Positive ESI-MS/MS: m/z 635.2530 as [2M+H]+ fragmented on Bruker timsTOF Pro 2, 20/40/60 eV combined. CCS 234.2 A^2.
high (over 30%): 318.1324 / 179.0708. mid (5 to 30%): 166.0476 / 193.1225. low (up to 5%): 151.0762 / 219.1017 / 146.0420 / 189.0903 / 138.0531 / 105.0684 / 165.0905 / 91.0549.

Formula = C15H18F3NO3
Smiles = C=CCN(CC(F)(F)F)C(=O)c1cc(OC)c(C)c(OC)c1
